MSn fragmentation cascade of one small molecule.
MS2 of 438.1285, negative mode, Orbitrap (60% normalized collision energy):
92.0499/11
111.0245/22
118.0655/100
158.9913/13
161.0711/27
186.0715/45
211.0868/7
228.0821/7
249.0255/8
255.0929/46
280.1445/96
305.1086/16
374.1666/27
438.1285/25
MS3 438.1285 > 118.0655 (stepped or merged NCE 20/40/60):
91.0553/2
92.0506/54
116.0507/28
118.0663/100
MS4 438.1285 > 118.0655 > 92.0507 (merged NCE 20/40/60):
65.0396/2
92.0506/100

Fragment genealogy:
C23H21FN3O3S- -(C15H13FN2O3S)-> C8H8N- -(C2H2)-> C6H6N-
- The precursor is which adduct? [M-H]-
- Provide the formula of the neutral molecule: C23H22FN3O3S
- Any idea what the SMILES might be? O=C(c1cccc(NS(=O)(=O)c2cccc(F)c2)c1)N1CCN(c2ccccc2)CC1
